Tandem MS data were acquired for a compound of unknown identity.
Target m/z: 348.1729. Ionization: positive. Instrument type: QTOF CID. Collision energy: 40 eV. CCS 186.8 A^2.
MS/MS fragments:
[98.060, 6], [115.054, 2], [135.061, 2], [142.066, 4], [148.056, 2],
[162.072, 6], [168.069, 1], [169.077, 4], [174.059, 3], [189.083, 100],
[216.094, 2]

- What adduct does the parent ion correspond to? [M+H]+
- Best-fit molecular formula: C18H22FN3O3
- SMILES: COC1(C(=O)NC(C)c2ccc(-n3cccn3)c(F)c2)CCOCC1
